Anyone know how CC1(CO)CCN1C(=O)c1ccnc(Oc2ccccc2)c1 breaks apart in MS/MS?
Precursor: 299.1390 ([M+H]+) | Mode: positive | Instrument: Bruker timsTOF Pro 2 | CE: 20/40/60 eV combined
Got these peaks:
{77.039, 0.04} [C6H5+]|{104.050, 0.05}|{115.055, 0.05}|{142.066, 0.08} [C10H8N+]|{143.074, 0.14} [C10H9N+]|{170.061, 0.08} [C11H8NO+]|{171.069, 0.76} [C11H9NO+]|{198.056, 0.04} [C12H8NO2+]|{215.082, 0.03} [C12H11N2O2+]|{227.082, 0.84} [C13H11N2O2+]
{299.140, 1.00} [C17H19N2O3+]
